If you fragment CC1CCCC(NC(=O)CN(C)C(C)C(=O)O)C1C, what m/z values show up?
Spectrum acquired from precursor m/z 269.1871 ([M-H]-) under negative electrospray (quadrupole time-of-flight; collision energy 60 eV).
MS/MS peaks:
ABUNDANT (over 30%): [114.055 195.150 71.012 122.096 225.195 102.054 197.165 96.045]
LOW ABUNDANCE (up to 5%): [103.038]
